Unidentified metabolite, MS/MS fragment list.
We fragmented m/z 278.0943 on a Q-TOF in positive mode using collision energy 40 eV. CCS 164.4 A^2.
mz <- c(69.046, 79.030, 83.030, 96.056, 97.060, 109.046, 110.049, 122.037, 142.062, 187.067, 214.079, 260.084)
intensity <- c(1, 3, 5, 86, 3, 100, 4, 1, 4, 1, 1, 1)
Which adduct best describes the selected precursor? [M+H]+
Neutral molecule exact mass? 277.0863
Determine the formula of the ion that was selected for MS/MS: C13H13FN3O3+
Can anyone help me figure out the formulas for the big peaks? 109.046 C7H6F+
Note: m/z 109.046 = C7H6F+
Fragment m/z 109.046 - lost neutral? C6H7N3O3
Which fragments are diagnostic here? 109.046 = fluorobenzyl
Molecular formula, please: C13H12FN3O3
Count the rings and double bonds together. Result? 9
Detected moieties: carboxylic acid, amide, benzene ring, pyrazole, aryl fluoride
Which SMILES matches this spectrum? O=C(O)Cn1ccc(NC(=O)Cc2cccc(F)c2)n1
